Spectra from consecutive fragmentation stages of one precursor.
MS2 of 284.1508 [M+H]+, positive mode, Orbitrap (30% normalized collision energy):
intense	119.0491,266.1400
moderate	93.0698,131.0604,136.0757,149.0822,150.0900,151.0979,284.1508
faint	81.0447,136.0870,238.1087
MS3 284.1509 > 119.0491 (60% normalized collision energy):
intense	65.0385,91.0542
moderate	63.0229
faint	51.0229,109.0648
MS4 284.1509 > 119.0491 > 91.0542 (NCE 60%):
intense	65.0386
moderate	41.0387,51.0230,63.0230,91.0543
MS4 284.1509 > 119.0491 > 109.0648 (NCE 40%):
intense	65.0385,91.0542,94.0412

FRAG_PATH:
C15H18N5O+ -(C7H11N5)-> C8H7O+ -(CO)-> C7H7+
1. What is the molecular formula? C15H17N5O
2. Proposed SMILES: CCc1nn(C)c2n[nH]c(NC(=O)c3ccc(C)cc3)c12
